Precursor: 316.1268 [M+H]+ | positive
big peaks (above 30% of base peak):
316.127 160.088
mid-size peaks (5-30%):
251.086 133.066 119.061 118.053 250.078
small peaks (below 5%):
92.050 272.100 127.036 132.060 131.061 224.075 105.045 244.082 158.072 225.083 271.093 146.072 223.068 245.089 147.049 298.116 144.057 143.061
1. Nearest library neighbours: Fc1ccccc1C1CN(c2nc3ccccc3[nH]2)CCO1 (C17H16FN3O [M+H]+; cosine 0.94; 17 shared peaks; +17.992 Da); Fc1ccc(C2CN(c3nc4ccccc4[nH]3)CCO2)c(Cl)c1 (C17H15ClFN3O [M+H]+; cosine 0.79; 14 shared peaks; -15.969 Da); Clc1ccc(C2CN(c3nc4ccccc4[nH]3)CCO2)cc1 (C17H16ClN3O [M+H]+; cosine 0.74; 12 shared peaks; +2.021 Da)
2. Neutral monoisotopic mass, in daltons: 315.1183
3. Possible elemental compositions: C14H16F3N3O2 (+0.2 ppm), C12H27ClNO2PS (+2.1 ppm), C17H15F2N3O (+3.8 ppm), C11H18ClN7O2 (-4.8 ppm); 43 CHNOPSFCl formulas within 10 ppm
4. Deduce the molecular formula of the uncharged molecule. C17H15F2N3O
5. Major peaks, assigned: 272.100 C15H12F2N3+; 133.066 C9H9O+; 127.036 C7H5F2+; 119.061 C7H7N2+
6. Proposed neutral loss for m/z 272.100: C2H4O
7. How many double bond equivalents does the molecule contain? 11
8. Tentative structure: c12ccccc1nc(N1CCOC(c3ccc(F)cc3F)C1)[nH]2
9. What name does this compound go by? 2-[2-(2,4-difluorophenyl)morpholin-4-yl]-1H-1,3-benzodiazole
10. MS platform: Bruker timsTOF Pro 2
11. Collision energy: 20/40/60 eV combined
